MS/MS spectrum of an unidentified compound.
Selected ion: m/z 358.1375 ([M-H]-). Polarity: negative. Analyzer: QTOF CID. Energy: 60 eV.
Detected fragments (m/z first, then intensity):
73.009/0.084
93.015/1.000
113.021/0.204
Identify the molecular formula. C19H19F2N3O2
Substructure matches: amide; benzene ring; pyridine; piperidine; aryl fluoride
Inferred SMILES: C(NC(=O)C1CCN(C(=O)c2ccc(F)cc2F)CC1)c1cccnc1
Putative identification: 1-(2,4-difluorobenzoyl)-N-[(pyridin-3-yl)methyl]piperidine-4-carboxamide
